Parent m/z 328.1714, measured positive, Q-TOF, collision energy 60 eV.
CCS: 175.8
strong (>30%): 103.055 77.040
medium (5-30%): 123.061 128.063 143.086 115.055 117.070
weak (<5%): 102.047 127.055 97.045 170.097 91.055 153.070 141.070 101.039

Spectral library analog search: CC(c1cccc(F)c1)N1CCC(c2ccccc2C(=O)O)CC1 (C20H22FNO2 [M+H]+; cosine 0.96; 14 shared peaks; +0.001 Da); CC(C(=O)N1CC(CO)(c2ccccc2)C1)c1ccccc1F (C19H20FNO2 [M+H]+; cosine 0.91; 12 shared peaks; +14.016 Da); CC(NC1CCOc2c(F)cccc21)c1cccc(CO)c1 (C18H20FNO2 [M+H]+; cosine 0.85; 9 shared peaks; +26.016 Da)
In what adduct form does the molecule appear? [M+H]+
Molecular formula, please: C20H22FNO2
Does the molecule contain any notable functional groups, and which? carboxylic acid, tertiary amine, benzene ring, piperidine, aryl fluoride
Translate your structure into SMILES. CC(c1ccccc1F)N1CCC(c2ccccc2C(=O)O)CC1
